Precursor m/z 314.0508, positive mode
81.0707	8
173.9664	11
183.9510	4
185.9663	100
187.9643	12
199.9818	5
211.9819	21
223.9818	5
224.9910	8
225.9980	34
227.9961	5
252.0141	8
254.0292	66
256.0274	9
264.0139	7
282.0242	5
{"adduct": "[M+H]+", "formula": "C12H16BrN3O2", "precursor_ion": "C12H17BrN3O2+", "rdbe": "6", "groups": "ester; methoxy; piperidine; pyrimidine; aryl bromide", "name": "methyl 1-(5-bromopyrimidin-2-yl)-3-methylpiperidine-4-carboxylate", "smiles": "COC(=O)C1CCN(c2ncc(Br)cn2)CC1C", "instrument": "Bruker timsTOF Pro 2", "collision_energy": "40 eV", "ccs": "162.3"}
